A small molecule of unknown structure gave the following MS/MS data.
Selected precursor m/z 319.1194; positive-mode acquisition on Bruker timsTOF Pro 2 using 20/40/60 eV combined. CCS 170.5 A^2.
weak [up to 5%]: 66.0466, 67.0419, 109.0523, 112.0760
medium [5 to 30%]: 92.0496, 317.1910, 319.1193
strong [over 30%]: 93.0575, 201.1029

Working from [M+H]+: M = 319.1194 - 1.0073 = 318.1121 Da.
61 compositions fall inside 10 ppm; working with C18H14N4O2 (+1.4 ppm; RDBE 14).
Explaining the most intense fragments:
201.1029 C12H13N2O+, loss of C6H2N2O
93.0575 C6H7N+, loss of C12H8N3O2
92.0496 C6H6N+, loss of C12H9N3O2
Fragment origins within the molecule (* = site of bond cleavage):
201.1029 *Nc1cccc(OCc2ccncc2)c1
93.0575 *Cc1ccncc1
92.0496 *Cc1ccncc1
The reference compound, c1cc(NC(=O)c2cc(C#N)c[nH]2)cc(OCc2ccncc2)c1, has the formula C18H14N4O2.
